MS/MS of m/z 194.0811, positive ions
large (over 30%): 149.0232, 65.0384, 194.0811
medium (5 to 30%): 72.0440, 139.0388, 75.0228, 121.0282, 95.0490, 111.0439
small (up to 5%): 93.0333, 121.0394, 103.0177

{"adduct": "[M+H]+", "formula": "C10H11NO3", "fragments": "149.0232 C8H5O3+; 121.0282 C7H5O2+; 95.0490 C6H7O+; 75.0228 C6H3+; 72.0440 C3H6NO+", "neutral_losses": "C2H7N (dimethylamine or ethylamine) to 149.0232", "smiles": "c1(C(=O)N(C)C)ccc(C(=O)O)cc1", "instrument": "Orbitrap ID-X, MSn scans merged into one pseudo-MS2", "collision_energy": "merged NCE 20/30/40/60"}
